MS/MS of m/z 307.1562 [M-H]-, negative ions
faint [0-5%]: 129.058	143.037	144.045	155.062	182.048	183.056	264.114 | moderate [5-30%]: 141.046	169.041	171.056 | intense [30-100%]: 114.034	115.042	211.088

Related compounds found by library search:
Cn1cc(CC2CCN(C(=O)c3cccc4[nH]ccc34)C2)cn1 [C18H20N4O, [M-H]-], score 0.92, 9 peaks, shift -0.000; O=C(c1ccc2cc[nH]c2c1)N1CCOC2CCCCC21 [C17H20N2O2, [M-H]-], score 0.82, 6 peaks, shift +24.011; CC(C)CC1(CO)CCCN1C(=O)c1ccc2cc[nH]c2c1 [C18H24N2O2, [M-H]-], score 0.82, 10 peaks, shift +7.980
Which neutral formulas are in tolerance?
C18H20N4O (-0.8 ppm), C11H25N4O4P (+6.9 ppm), C18H25FOS (+8.0 ppm); 23 CHNOPSFCl formulas within 10 ppm
Which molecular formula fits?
C18H20N4O
Formula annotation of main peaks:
211.088 C13H11N2O-; 171.056 C10H7N2O-; 141.046 C9H5N2-; 115.042 C8H5N-; 114.034 C8H4N-
Give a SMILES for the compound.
n1(C)cc(CC2CCN(C(=O)c3ccc4cc[nH]c4c3)C2)cn1
MS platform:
Bruker timsTOF Pro 2
Energy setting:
60 eV
Collision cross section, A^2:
170.0
